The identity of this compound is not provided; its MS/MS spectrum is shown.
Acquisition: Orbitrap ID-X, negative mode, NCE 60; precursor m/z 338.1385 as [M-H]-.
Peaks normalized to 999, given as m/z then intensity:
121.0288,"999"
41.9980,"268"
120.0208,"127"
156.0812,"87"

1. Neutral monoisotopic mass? 339.1471
2. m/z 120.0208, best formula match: C7H4O2-
3. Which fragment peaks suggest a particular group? 41.9980 = cyanate
4. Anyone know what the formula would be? C20H21NO4
5. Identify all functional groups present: ester; amide; alcohol; methoxy; benzene ring
6. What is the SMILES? COC(=O)c1ccc(C(=O)NCC2(O)CCc3ccccc3C2)cc1
